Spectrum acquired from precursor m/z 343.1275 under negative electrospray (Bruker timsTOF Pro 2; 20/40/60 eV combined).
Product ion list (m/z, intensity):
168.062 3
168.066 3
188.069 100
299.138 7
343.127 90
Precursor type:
[M-H]-
Which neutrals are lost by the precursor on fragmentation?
CO2 (carbon dioxide) to 299.138
Elemental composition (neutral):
C16H19F3N2O3
Name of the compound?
1-{2-methyl-2-[6-(trifluoromethyl)pyridin-2-yl]propanoyl}piperidine-3-carboxylic acid
Inferred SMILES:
CC(C)(C(=O)N1CCCC(C(=O)O)C1)c1cccc(C(F)(F)F)n1
